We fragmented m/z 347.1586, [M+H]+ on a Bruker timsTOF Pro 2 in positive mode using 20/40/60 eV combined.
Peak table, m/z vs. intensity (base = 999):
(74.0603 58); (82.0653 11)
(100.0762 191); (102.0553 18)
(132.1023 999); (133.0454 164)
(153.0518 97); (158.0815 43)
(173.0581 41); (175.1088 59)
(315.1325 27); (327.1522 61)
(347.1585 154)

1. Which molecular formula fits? C16H21F3N2O3
2. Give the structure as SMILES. COCC1CN(C(=O)NC(C)c2ccccc2C(F)(F)F)CCO1
